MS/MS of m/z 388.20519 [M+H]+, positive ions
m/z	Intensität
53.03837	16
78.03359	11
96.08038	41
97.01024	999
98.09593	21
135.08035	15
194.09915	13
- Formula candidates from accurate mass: C21H29N3O2S (-0.3 ppm), C20H31ClFNO3 (+0.7 ppm), C18H30FN3O3S (-3.3 ppm), C16H24F3N7O (-4.0 ppm), C26H26FNO (-5.0 ppm); 35 CHNOPSFCl formulas within 5 ppm
- What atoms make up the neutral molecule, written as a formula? C21H29N3O2S
- How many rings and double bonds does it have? 9
- Which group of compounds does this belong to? Benzenoids > Phenol ethers > Anisoles
- Groups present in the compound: methoxy; tertiary amine; urea; benzene ring; piperidine; thiophene
- In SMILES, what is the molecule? c1cc(CCNC(=O)NCC2CCN(Cc3ccsc3)CC2)ccc1OC
- MS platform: Orbitrap ID-X
- CE: NCE 60
